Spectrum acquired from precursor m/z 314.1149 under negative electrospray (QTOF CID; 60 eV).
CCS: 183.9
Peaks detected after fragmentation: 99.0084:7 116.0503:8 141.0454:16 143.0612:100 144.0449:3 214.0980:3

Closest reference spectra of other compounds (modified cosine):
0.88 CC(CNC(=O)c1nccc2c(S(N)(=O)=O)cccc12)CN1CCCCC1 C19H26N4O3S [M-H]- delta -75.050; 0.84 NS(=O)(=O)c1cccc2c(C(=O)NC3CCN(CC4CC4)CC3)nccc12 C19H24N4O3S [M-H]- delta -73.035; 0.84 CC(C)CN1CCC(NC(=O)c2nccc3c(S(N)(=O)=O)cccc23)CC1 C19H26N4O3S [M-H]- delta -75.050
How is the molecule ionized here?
[M-H]-
Which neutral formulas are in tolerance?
C16H17N3O4 (+0.9 ppm), C8H22ClN7O2S (-7.1 ppm), C9H22FN5O2S2 (+7.2 ppm); 44 CHNOPSFCl formulas within 10 ppm
What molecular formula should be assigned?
C16H17N3O4
Annotated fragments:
143.0612 C9H7N2-; 141.0454 C9H5N2-; 99.0084 C4H3O3-
Single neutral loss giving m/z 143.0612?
C7H9NO4
Tentative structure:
C(=O)(CCC(=O)O)Nc1cc(C(=O)NCC)c2ccccc2n1
